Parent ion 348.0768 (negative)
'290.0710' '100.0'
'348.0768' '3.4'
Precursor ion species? [M-H]-. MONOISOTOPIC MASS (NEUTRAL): 349.0829. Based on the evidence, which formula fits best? C16H16ClN3O4. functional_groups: carboxylic acid; amide; benzene ring; pyrazole; aryl chloride. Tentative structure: n12ncc(C(=O)Nc3ccc(OCC(=O)O)c(Cl)c3)c1CCCC2. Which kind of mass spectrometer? Bruker timsTOF Pro 2. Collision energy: 20 eV. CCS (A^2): 186.8.
